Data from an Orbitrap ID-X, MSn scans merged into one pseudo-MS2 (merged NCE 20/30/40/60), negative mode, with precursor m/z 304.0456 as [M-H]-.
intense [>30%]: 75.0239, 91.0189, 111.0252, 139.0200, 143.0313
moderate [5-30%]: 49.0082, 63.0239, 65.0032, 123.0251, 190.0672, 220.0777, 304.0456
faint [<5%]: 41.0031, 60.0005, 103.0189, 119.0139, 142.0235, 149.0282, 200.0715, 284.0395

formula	C12H13F2NO4S
smiles	Cc1cc(F)c(S(=O)(=O)NC(=O)C2(C)COC2)cc1F
